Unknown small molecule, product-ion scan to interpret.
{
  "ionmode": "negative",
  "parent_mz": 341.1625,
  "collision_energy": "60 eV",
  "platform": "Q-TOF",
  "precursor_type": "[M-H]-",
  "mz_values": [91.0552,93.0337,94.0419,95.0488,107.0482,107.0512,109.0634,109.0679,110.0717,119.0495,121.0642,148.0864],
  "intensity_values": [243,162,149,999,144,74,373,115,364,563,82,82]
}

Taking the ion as [M-H]-, the neutral mass is 341.1625 + 1.0073 = 342.1698 Da.
The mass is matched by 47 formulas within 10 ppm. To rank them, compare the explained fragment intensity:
C11H22N10OS -0.3 ppm, 100%
C15H23FN4O4 -1.6 ppm, 100%
C18H22N4O3 +1.7 ppm, 100%
C16H24F2N4S +2.3 ppm, 100%
Fragment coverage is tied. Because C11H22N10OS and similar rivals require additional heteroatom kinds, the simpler C18H22N4O3 is chosen (+1.7 ppm; RDBE 10).
Breaking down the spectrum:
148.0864 C8H10N3-, loss of C10H11NO3
121.0642 C8H9O-, loss of C10H12N4O2
119.0495 C8H7O-, loss of C10H14N4O2
110.0717 C5H8N3-, loss of C13H13NO3
109.0679 C7H9O-, loss of C11H12N4O2
95.0488 C6H7O-, loss of C12H14N4O2
94.0419 C4H4N3-, loss of C14H17NO3
93.0337 C6H5O-, loss of C12H16N4O2
91.0552 C7H7-, loss of C11H14N4O3
Product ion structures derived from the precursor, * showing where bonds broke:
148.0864 *C1CCc2nnc(CC)n2C1
94.0419 *c1nnc(CC)n1*
So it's c12cc(CCC(=O)NC3CCc4nnc(CC)n4C3)ccc1OCO2, which fits C18H22N4O3.
